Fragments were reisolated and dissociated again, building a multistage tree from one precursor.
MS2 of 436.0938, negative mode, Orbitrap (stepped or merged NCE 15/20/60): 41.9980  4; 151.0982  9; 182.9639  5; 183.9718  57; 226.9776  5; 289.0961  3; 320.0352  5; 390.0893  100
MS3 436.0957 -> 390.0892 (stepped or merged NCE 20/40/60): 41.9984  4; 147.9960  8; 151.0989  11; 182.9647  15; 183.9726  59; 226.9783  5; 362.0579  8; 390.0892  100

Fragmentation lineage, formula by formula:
C19H20Cl2N5O3- -(CH2O2)-> C18H18Cl2N5O-
1. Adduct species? [M+HCOO]-
2. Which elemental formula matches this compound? C18H19Cl2N5O
3. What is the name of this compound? 4,5-dichloro-2-[4-(4-ethyl-4H-1,2,4-triazol-3-yl)piperidine-1-carbonyl]-1H-indole
4. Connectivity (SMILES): CCn1cnnc1C1CCN(C(=O)c2cc3c(Cl)c(Cl)ccc3[nH]2)CC1
